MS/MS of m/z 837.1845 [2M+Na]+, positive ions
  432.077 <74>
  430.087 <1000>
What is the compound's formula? C18H21N3O4S2. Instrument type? Bruker timsTOF Pro 2. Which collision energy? 40 eV. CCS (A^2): 267.2.
